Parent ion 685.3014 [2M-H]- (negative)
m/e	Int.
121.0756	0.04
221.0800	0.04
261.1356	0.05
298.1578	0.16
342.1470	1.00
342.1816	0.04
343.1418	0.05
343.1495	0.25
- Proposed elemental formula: C18H21N3O4
- Write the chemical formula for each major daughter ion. 342.1470 C18H20N3O4-, 298.1578 C17H20N3O2-, 121.0756 C7H9N2-
- Which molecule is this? 2-({5H,6H,7H,8H-imidazo[1,2-a]pyridin-3-yl}formamido)-3-(3-methoxyphenyl)propanoic acid
- Any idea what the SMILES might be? COc1cccc(CC(NC(=O)c2cnc3n2CCCC3)C(=O)O)c1
- MS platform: Bruker timsTOF Pro 2
- Which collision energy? 20/40/60 eV combined
- Collision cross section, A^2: 250.1
